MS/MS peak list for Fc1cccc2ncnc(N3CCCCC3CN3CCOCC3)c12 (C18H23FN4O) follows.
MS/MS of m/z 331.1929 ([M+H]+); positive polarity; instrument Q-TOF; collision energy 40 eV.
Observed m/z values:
medium [5–30 %]:
81.070 [C6H9+]	100.076 [C5H10NO+]	149.051 [C8H6FN2+]	164.062 [C8H7FN3+]	176.063 [C9H7FN3+]	188.062 [C10H7FN3+]
large [> 30 %]:
244.125 [C14H15FN3+]
